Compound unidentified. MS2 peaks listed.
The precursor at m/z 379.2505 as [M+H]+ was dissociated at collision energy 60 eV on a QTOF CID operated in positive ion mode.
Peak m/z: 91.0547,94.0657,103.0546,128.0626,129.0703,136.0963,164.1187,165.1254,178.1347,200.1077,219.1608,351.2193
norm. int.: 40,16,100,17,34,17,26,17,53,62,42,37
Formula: C23H30N4O
Rdbe: 11
Groups: amide, aniline nitrogen, benzene ring, piperazine, pyrimidine
Smiles: Cc1cc(N2CCN(C(=O)C3(c4ccccc4)CCC3)CC2)nc(C(C)C)n1
Name: 4-methyl-6-[4-(1-phenylcyclobutanecarbonyl)piperazin-1-yl]-2-(propan-2-yl)pyrimidine
